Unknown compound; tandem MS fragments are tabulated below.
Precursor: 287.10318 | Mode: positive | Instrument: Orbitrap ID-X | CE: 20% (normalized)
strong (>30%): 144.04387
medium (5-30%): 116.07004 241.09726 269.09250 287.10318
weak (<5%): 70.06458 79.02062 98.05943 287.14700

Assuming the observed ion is [M+H]+, M is 287.10318 - 1.0073 = 286.0959 Da.
My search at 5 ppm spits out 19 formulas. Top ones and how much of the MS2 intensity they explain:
C8H14N8O2S -0.5 ppm, 13%
C9H20Cl2N4O2 -1.5 ppm, 13%
C15H14N2O4 +1.9 ppm, 83%
C8H11F5N6 -2.2 ppm, 74%
C13H16F2N2OS +2.7 ppm, 77%
m/z 241.09726 -> C14H13N2O2+ (from C15H14N2O4); no match within C13H16F2N2OS.
C15H14N2O4 was retained as the molecular formula: +1.9 ppm, RDBE 10, best fragment agreement.
Assigned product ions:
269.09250 C15H13N2O3+, loss of water (H2O)
241.09726 C14H13N2O2+, loss of formic acid (or H2O + CO) (CH2O2)
144.04387 C9H6NO+, loss of C6H9NO3
116.07004 C5H10NO2+, loss of C10H5NO2
98.05943 C5H8NO+, loss of C10H7NO3
Which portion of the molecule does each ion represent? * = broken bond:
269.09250 *C(=O)C1CCN(C(=O)c2cc(-c3ccccc3)no2)C1
241.09726 *C1CCN(C(=O)c2cc(-c3ccccc3)no2)C1
144.04387 *c1cc(-c2ccccc2)no1
116.07004 *N1CCC(C(=O)O)C1
Answer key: 1-(3-phenyl-1,2-oxazole-5-carbonyl)pyrrolidine-3-carboxylic acid (C15H14N2O4); SMILES O=C(O)C1CCN(C(=O)c2cc(-c3ccccc3)no2)C1
